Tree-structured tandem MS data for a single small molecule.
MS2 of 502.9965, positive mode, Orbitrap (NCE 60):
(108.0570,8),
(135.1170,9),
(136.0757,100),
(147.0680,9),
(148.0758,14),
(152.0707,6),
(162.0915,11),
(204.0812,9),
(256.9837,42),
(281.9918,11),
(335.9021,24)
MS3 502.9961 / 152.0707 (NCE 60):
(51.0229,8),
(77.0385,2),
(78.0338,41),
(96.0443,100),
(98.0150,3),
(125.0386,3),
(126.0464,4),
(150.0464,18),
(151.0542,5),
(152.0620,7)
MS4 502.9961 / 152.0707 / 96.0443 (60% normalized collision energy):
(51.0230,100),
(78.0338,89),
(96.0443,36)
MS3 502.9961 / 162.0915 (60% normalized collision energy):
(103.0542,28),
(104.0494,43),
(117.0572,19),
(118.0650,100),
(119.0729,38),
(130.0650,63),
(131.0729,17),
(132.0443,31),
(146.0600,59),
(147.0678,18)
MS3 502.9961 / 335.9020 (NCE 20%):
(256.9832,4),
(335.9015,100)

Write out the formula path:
C22H21Br2N2O2+, minus C14H11Br2N gives C8H10NO2+, minus C3H4O gives C5H6NO+
C22H21Br2N2O2+, minus C12H9Br2NO gives C10H12NO+
C22H21Br2N2O2+, minus C9H13NO2 gives C13H8Br2N+
Q: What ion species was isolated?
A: [M+H]+
Q: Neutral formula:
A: C22H20Br2N2O2
Q: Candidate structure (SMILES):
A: COc1cccc(NCC(O)Cn2c3ccc(Br)cc3c3cc(Br)ccc32)c1
Q: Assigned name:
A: P7C3-OMe
